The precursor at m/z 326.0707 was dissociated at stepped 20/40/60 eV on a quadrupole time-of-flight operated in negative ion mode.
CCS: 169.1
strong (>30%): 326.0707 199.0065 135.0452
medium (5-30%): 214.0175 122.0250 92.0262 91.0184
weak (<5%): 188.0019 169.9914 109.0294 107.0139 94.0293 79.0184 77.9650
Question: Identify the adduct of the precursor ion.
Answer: [M-H]-
Question: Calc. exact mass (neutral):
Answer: 327.0777
Question: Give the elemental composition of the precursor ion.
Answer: C14H16NO6S-
Question: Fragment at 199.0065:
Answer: C8H7O4S-
Question: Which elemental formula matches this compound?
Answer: C14H17NO6S
Question: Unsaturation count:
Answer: 7
Question: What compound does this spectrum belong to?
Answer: (2S)-3-cyclopropyl-2-(2,3-dihydro-1,4-benzodioxine-5-sulfonamido)propanoic acid
Question: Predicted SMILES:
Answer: O=C(O)C(CC1CC1)NS(=O)(=O)c1cccc2c1OCCO2
